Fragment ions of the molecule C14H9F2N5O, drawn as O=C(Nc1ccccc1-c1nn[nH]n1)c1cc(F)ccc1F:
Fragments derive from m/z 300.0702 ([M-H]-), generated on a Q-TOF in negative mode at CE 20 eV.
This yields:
257.054 / 1.000; 300.071 / 0.816; 224.052 / 0.621; 113.021 / 0.221; 204.046 / 0.054; 244.059 / 0.043; 143.025 / 0.024; 93.015 / 0.021
